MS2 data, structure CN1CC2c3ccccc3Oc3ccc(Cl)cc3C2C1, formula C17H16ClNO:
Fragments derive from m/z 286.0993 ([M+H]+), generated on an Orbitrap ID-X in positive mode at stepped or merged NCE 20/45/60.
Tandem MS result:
286.0997 999 C17H17ClNO+
229.0420 127 C14H10ClO+
220.0889 39
219.0809 28 C16H11O+
215.0262 80 C13H8ClO+
201.0470 78 C13H10Cl+
194.0729 72 C11H13ClN+
166.0778 154 C13H10+
165.0701 71 C13H9+
44.0495 551 C2H6N+
